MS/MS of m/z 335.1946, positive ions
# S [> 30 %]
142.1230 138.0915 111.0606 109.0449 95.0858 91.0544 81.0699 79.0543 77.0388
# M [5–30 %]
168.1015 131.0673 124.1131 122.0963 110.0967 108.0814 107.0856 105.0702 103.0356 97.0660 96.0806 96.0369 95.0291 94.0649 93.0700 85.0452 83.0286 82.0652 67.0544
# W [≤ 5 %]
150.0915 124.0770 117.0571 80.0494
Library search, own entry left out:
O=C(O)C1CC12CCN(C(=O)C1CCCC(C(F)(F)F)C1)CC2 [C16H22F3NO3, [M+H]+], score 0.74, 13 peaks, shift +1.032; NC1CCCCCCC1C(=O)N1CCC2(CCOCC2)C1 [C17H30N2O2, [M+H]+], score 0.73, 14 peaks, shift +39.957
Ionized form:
[M+H]+
Formula:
C16H25F3N2O2
Note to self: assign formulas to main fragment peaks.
142.1230 C8H16NO+, 138.0915 C8H12NO+, 111.0606 C7H8F+, 109.0449 C7H6F+, 95.0858 C7H11+, 91.0544 C7H7+, 81.0699 C6H9+, 79.0543 C6H7+
What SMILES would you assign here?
O=C(NC1CCCC(C(F)(F)F)C1)N1CCC2(CCOCC2)C1
Proper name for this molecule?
N-[3-(trifluoromethyl)cyclohexyl]-8-oxa-2-azaspiro[4.5]decane-2-carboxamide
MS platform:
Bruker timsTOF Pro 2
CE:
60 eV
Collision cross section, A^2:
181.7
